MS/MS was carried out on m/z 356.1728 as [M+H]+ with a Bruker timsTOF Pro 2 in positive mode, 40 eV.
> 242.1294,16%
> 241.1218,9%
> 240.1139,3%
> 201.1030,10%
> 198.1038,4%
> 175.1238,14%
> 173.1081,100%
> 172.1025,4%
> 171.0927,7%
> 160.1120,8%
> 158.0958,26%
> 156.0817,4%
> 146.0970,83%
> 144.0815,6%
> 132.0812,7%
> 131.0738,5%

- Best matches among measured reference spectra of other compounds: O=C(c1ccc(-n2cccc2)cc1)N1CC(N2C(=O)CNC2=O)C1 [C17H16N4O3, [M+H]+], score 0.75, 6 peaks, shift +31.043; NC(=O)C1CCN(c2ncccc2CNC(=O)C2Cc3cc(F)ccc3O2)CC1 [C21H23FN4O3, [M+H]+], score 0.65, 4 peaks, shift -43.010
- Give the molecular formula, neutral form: C18H21N5O3
- Loss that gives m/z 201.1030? C6H9N3O2
- Which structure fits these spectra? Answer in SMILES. c1(C(=O)N2CC=C(c3ccc(C)nc3)CC2)cn(C2COCC2O)nn1
